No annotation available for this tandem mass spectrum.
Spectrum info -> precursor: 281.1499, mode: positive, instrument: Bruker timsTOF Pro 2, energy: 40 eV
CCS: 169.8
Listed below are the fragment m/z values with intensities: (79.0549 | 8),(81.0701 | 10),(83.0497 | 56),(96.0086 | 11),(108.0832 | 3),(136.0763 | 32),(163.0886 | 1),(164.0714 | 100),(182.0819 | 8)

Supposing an [M+H]+ ion, M works out to 281.1499 - 1.0073 = 280.1426 Da.
My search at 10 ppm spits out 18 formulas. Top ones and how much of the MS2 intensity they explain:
C14H20N2O4 +1.1 ppm, 100%
C8H21N6O3P +4.8 ppm, 81%
C12H25FN2S2 -6.1 ppm, 54%
C12H17FN6O -7.7 ppm, 97%
C14H20N2O4 accounts for the largest share of fragment intensity and is selected (+1.1 ppm, RDBE 6).
What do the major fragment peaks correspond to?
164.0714 C9H10NO2+, loss of C5H11NO2
136.0763 C8H10NO+, loss of C6H11NO3
108.0832 C7H10N+, loss of C7H11NO4
96.0086 C4H2NO2+, loss of C10H19NO2
83.0497 C5H7O+, loss of C9H14N2O3
ID: O=C(NCC1(O)CCOC1)c1coc(C2CCCC2)n1  FORMULA: C14H20N2O4
Spatial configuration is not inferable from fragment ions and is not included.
